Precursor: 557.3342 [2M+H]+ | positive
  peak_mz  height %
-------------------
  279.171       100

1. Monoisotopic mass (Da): 278.1630
2. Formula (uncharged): C15H22N2O3
3. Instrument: Bruker timsTOF Pro 2
4. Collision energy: 20 eV
5. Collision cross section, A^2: 245.4
